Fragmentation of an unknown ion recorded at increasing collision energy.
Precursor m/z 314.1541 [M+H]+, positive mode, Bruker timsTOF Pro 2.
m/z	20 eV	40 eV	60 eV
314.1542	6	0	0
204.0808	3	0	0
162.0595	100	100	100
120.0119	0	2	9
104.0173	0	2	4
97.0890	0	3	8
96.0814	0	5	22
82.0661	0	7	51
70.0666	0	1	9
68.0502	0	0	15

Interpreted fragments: 162.0595 C6H12NO2S+; 96.0814 C6H10N+; 82.0661 C5H8N+; 68.0502 C4H6N+. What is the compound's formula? C14H23N3O3S. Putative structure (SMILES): CC1CN(Cc2noc(C3CCCCC3)n2)CCS1(=O)=O.
